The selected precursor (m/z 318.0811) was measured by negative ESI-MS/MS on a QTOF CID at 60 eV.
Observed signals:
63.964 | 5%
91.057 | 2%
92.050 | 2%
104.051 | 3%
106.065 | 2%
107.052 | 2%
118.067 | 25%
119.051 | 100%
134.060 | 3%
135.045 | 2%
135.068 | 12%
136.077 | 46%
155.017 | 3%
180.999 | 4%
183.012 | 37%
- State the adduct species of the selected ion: [M-H]-
- Suggest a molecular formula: C16H17NO4S
- Inferred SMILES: c1cc2c(cc1S(=O)(=O)Nc1ccc(CCO)cc1)COC2
